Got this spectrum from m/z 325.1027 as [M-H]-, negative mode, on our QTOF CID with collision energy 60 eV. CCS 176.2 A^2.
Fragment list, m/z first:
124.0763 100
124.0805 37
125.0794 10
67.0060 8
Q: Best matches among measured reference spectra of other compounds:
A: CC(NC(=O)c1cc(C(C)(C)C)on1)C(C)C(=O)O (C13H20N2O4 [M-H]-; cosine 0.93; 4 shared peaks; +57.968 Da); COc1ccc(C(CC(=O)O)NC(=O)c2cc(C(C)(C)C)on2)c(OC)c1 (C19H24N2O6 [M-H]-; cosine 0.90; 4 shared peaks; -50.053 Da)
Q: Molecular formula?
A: C15H19FN2O3S
Q: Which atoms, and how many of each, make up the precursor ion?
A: C15H18FN2O3S-
Q: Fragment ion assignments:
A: 124.0763 C7H10NO-; 67.0060 C3HNO-
Q: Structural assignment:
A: Cc1cc(S(=O)(=O)NCc2ncc(C(C)(C)C)o2)ccc1F
